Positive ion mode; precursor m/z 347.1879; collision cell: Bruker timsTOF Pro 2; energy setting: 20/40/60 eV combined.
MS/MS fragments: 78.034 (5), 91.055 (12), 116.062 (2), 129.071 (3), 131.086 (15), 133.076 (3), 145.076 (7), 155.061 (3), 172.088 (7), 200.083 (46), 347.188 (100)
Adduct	[M+H]+
Formula	C21H22N4O
Smiles	CCc1c(C(=O)N2CCC(c3ccccc3)C2)cnn1-c1ccccn1
